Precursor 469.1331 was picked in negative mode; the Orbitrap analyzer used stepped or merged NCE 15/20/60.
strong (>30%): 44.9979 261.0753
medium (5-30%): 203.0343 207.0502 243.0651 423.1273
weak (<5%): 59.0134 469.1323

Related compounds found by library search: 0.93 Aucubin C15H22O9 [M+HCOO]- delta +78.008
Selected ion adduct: [M+HCOO]-
Give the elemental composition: C20H24O10
Fragmentation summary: 423.1273 C20H23O10-, 261.0753 C14H13O5-, 243.0651 C14H11O4-, 203.0343 C11H7O4-, 44.9979 CHO2-
Which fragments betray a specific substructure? 59.0134 = acetate or sugar cross-ring ion
Molecule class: Coumarin glycosides
Identify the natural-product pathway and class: Shikimates and Phenylpropanoids; Coumarins
Functional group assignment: alcohol; glycoside; benzene ring
So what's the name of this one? Rutarin
Structure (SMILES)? CC(C)(O)C1Cc2cc3ccc(=O)oc3c(OC3OC(CO)C(O)C(O)C3O)c2O1
Producer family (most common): Rutaceae
